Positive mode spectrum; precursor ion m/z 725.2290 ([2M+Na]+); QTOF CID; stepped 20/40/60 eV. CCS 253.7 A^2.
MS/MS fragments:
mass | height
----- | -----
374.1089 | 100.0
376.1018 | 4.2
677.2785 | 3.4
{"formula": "C17H16F3N3O2"}
